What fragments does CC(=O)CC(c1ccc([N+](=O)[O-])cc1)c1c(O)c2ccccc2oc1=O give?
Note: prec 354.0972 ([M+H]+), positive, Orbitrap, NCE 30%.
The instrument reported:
121.0285 0.027, 163.0390 1.000, 192.0656 0.151, 279.0528 0.024, 296.0555 0.491.
